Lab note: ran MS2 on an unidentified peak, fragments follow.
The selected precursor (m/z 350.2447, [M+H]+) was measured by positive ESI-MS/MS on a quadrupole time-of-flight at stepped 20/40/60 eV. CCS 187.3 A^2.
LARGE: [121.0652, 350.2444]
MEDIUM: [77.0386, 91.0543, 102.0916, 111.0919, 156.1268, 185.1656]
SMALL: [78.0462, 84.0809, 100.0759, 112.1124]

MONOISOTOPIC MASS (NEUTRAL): 349.2365
Composition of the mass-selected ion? C19H32N3O3+
Which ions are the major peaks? 185.1656 C10H21N2O+, 156.1268 C8H16N2O+, 121.0652 C8H9O+, 111.0919 C6H11N2+, 77.0386 C6H5+
Formula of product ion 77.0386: C6H5+
Proposed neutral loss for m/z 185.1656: C9H11NO2
Any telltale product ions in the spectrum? 121.0652 = methoxybenzyl; 91.0543 = benzyl/tropylium; 77.0386 = phenyl
Formula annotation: C19H31N3O3
Unsaturation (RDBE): 6
Which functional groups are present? amide; alcohol; methoxy; tertiary amine; benzene ring; piperazine
Can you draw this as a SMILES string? CCC1CN(CC(=O)NCc2ccc(OC)cc2)CCN1CC(C)O
